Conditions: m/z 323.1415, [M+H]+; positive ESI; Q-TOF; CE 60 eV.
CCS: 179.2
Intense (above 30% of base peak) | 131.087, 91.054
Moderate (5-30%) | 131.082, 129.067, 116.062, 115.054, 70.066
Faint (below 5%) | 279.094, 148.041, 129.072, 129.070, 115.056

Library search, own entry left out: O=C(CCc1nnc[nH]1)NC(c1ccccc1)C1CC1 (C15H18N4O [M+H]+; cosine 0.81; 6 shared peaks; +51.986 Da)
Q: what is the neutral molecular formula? C16H22N2O3S
MS2 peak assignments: 129.070 C10H9+, 116.062 C9H8+, 115.054 C9H7+, 91.054 C7H7+, 70.066 C4H8N+
Which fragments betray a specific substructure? 91.054 = benzyl/tropylium; 70.066 = pyrrolinium (proline/pyrrolidine immonium)
Which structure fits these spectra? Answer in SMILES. CS(=O)(=O)N1CCCC1C(=O)NC1CCCc2ccccc21
